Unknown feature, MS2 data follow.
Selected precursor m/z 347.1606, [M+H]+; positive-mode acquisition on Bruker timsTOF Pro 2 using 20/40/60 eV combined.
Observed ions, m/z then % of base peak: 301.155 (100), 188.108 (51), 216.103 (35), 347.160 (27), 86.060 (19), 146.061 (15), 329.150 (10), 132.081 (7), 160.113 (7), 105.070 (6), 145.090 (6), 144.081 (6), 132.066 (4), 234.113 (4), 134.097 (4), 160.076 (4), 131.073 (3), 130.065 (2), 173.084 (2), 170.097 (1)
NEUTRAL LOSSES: CH2O2 (formic acid (or H2O + CO)) to 301.155
FORMULA: C18H22N2O5
SMILES: Cc1ccc(N2CCC(C(=O)N3CCOCC3C(=O)O)C2=O)cc1C
NAME: 4-[1-(3,4-dimethylphenyl)-2-oxopyrrolidine-3-carbonyl]morpholine-3-carboxylic acid
